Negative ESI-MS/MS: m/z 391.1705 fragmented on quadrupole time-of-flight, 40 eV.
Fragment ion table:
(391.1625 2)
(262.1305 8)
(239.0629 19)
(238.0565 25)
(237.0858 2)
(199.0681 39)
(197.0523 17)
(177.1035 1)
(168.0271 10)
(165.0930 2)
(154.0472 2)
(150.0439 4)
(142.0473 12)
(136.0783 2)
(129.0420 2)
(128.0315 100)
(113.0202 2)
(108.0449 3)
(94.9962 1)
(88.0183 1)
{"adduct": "[M-H]-", "neutral_mass": "392.1772", "formula": "C18H22F2N6O2", "smiles": "Cc1c(C(=O)N(C)CC(=O)Nc2cc(F)cc(F)c2)nnn1C1CCNCC1"}
